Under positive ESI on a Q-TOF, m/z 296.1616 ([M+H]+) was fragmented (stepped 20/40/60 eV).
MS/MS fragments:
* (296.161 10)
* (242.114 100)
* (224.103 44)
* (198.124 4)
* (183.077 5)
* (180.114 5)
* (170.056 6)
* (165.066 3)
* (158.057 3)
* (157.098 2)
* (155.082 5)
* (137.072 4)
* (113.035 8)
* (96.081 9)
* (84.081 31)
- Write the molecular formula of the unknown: C14H21N3O4
- Any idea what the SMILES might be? Cc1nn(CC(=O)N2CCCC(OC3CCC3)C2)c(=O)o1
